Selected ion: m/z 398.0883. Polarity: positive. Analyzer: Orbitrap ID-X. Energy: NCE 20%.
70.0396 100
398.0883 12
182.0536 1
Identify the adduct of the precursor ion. [M+H]+. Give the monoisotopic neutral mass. 397.0805. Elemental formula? C18H15ClF3N3O2. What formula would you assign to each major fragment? 70.0396 C2H4N3+. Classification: Diphenylethers. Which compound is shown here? Mefentrifluconazole. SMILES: CC(O)(Cn1cncn1)c1ccc(Oc2ccc(Cl)cc2)cc1C(F)(F)F.
